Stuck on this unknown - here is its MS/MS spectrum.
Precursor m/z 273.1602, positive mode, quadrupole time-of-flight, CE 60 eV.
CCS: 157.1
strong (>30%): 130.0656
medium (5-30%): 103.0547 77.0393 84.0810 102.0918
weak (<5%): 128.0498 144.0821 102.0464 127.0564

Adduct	[M+H]+
Neutral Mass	272.1525
Fragments	130.0656 C9H8N+; 84.0810 C5H10N+; 77.0393 C6H5+
Diagnostic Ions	77.0393 = phenyl
Formula	C16H20N2O2
Groups	amide, alcohol, benzene ring, indole, pyrrolidine
Smiles	O=C(CCc1ccc2[nH]ccc2c1)N1CCCC1CO
